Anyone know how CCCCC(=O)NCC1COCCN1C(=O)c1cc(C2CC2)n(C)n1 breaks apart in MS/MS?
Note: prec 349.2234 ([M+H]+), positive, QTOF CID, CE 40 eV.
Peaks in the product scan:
100.0761 (0.09);
148.0873 (0.13);
149.0712 (1.00);
183.1494 (0.06);
192.1134 (0.16);
247.1558 (0.30);
248.1410 (0.45)
CCS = 189.5
